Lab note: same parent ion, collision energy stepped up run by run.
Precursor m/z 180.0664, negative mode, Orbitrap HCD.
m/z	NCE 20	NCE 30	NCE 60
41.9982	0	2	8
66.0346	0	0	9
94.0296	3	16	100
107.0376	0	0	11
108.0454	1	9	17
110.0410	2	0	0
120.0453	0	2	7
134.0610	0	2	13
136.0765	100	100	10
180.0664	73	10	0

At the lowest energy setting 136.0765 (C8H10NO-) is the base peak; at the highest, 94.0296 (C5H4NO-) is.
Question: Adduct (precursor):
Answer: [M-H]-
Question: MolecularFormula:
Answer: C9H11NO3
Question: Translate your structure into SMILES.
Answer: O=C(O)c1ccc(C(C)C)[nH]c1=O
